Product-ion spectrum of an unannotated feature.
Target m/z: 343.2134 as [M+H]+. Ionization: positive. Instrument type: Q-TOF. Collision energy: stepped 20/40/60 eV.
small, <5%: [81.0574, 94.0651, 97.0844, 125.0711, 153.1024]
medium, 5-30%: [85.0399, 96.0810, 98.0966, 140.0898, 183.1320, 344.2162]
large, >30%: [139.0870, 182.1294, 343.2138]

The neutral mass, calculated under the [M+H]+ assumption, is 343.2134 - 1.0073 = 342.2061 Da.
There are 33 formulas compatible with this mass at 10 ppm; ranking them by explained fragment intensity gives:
C19H26N4O2 +1.6 ppm, 85%
C16H27FN4O3 -1.7 ppm, 85%
C12H23FN10O +6.1 ppm, 85%
C16H30N4O2S -8.3 ppm, 85%
Parsimony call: C19H26N4O2 (+1.6 ppm, RDBE 9) beats C16H27FN4O3, which covers the fragments equally but needs more heteroatom kinds.
Explained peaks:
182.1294 C9H16N3O+, loss of C10H11NO
139.0870 C7H11N2O+, loss of C12H16N2O
125.0711 C6H9N2O+, loss of C13H18N2O
98.0966 C6H12N+, loss of C13H15N3O2
96.0810 C6H10N+, loss of C13H17N3O2
85.0399 C3H5N2O+, loss of C16H22N2O
Here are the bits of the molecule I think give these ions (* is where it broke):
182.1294 *CN1CCC(N2CCNC2=O)CC1
98.0966 *CN1CCC(*)CC1
96.0810 *CN1CCC(*)CC1
85.0399 *N1CCNC1=O
On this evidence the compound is 1-{1-[3-(2,3-dihydro-1H-indol-1-yl)-3-oxopropyl]piperidin-4-yl}imidazolidin-2-one (C19H26N4O2), SMILES O=C(CCN1CCC(N2CCNC2=O)CC1)N1CCc2ccccc21.
